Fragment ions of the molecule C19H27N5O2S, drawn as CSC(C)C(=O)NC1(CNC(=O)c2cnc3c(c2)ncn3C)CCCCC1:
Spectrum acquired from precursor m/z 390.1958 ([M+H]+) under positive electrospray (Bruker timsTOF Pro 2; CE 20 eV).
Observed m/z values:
(214.1266 1.00)
(213.1424 0.61)
(177.0775 0.51)
(390.1968 0.48)
(120.0479 0.23)
(160.0509 0.12)
(112.1123 0.10)
(216.1247 0.08)
(95.0859 0.07)
(270.1712 0.06)
(372.1858 0.05)
(271.1590 0.03)
(75.0263 0.03)
CCS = 200.0
